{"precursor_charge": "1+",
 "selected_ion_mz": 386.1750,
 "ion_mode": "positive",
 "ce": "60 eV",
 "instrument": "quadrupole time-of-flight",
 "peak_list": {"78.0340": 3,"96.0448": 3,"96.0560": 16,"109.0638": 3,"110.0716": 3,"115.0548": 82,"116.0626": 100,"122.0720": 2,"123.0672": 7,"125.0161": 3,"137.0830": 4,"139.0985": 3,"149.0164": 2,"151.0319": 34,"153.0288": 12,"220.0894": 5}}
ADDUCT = [M+H]+
FRAGMENTS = 151.0319 C9H8Cl+, 123.0672 C5H7N4+, 116.0626 C9H8+, 115.0548 C9H7+, 96.0560 C4H6N3+
DIAGNOSTIC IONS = 125.0161 = chlorobenzyl
FORMULA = C20H24ClN5O
RDBE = 11
GROUPS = amide; tertiary amine; aniline nitrogen; benzene ring; pyrrolidine; pyrimidine; aryl chloride
SMILES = CN(Cc1nccc(N)n1)C1CCN(C(=O)C2(c3cccc(Cl)c3)CC2)C1
